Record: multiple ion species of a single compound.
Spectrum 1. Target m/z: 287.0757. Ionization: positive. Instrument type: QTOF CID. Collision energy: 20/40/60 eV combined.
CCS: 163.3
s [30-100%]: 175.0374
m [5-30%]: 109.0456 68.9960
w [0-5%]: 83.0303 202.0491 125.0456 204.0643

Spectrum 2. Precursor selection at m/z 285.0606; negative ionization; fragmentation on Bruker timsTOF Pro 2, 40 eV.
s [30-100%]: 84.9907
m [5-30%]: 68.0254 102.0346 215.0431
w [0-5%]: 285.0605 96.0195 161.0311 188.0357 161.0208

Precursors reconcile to 286.0684 from 287.0757 as [M+H]+, 286.0679 from 285.0606 as [M-H]-.
1. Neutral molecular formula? C11H9F3N4O2
2. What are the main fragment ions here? from the [M+H]+ precursor, 175.0374 C8H6F3O+
3. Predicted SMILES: O=C(NCc1ccc(OC(F)(F)F)cc1)c1cn[nH]n1
